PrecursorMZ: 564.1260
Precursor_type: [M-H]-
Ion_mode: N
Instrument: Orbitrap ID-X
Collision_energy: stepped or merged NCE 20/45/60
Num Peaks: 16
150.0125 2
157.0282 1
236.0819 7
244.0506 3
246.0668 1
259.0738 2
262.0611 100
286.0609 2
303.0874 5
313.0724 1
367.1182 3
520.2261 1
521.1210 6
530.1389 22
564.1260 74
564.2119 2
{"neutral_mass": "565.1355", "precursor_ion": "C29H22N7O2S2-", "fragments": "262.0611 C15H8N3O2-, 244.0506 C15H6N3O-, 236.0819 C14H10N3O-", "formula": "C29H23N7O2S2", "rdbe": "22", "groups": "amide, ketone, aniline nitrogen, benzene ring, piperidine, thiophene, imidazole", "smiles": "O=C(c1ccccc1)c1ccc2nc(NC(=O)c3csc(C4CCN(c5ncnc6ccsc56)CC4)n3)[nH]c2c1"}
